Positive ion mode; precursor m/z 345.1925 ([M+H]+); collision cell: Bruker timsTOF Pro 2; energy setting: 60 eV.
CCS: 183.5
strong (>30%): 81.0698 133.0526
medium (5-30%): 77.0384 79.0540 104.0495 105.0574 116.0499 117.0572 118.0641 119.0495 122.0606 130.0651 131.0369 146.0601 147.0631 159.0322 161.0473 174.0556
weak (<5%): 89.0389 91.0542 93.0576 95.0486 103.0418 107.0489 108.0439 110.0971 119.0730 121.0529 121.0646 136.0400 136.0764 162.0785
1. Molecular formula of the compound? C18H24N4O3
2. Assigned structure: COc1ccc(-n2cc(C(=O)N(C)C3CCC(OC)CC3)nn2)cc1
